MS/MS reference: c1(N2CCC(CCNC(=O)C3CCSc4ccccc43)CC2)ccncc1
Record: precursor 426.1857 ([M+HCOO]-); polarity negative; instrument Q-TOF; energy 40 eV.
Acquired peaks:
strong (>30%): 149.043
medium (5-30%): 175.022 380.180
Ion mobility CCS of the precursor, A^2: 208.1
